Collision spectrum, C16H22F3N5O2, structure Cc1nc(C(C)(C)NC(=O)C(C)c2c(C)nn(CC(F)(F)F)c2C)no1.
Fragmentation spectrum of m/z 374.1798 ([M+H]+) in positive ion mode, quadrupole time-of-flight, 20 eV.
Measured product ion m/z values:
205.095:999 374.181:609 250.117:79 233.090:66 142.098:42 232.106:31
CCS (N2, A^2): 187.1
